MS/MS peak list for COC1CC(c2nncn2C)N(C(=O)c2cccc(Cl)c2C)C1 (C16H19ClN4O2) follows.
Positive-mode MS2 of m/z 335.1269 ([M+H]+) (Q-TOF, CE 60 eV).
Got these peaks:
Ion m/z  RelativeIntensity
89.039  13
99.000  7
125.016  100
153.012  27
Ion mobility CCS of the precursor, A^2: 178.3
